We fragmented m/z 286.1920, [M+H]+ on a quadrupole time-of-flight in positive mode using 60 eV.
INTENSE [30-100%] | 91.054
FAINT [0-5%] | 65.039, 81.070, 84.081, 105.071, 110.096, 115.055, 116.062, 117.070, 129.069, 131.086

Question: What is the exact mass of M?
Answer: 285.1841
Question: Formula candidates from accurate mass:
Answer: C9H25ClFN7 (+1.1 ppm), C17H23N3O (+2.1 ppm), C16H28ClNO (-4.3 ppm); 11 CHNOPSFCl formulas within 10 ppm
Question: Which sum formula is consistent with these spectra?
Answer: C17H23N3O
Question: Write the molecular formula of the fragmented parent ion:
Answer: C17H24N3O+
Question: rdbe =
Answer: 8
Question: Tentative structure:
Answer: Cc1nnc(CN(C)C2CCCC2Cc2ccccc2)o1
